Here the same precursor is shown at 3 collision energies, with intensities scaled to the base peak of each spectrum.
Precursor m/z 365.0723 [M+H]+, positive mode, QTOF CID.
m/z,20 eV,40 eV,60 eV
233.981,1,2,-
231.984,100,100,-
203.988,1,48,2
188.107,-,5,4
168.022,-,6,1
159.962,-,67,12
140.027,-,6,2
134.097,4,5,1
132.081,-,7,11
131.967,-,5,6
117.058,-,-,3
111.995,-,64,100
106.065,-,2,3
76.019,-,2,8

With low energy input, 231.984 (C8H7ClNO3S+) is the prominent product ion; with high energy input, 111.995 (C5H3ClN+) is.
Main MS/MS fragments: 231.984 C8H7ClNO3S+, 203.988 C7H7ClNO2S+, 159.962 C5H3ClNOS+, 132.081 C9H10N+, 111.995 C5H3ClN+. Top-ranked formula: C17H17ClN2O3S. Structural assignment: N1(C(=O)C(C)S(=O)(=O)c2ncccc2Cl)CCCc2ccccc21. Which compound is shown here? 2-[(3-chloropyridin-2-yl)sulfonyl]-1-(1,2,3,4-tetrahydroquinolin-1-yl)propan-1-one.
